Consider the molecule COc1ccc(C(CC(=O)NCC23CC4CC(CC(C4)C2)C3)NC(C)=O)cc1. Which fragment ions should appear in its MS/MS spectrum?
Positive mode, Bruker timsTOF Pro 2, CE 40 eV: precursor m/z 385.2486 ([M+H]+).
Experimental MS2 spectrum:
79.055(2)
103.055(3)
105.071(9)
120.058(7)
135.081(100)
149.133(57)
161.061(4)
164.144(5)
178.087(3)
326.213(2)
Ion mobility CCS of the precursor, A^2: 203.8
